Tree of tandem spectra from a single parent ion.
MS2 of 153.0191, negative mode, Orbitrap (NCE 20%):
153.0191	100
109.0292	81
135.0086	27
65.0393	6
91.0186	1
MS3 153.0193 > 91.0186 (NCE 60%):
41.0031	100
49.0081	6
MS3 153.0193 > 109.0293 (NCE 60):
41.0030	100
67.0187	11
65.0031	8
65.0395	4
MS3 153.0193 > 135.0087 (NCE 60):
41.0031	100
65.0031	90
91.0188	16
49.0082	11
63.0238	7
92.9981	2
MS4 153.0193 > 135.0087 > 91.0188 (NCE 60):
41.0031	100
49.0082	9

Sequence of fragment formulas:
C7H5O4- -(CH2O3)-> C6H3O-
C7H5O4- -(CO2)-> C6H5O2-
C7H5O4- -(H2O)-> C7H3O3- -(CO2)-> C6H3O-
- So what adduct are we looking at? [M-H]-
- what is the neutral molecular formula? C7H6O4
- What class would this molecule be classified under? Benzoic acids and derivatives
- Identify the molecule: 2,6-DIHYDROXYBENZOIC ACID
- Output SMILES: OC(=O)c1c(O)cccc1O
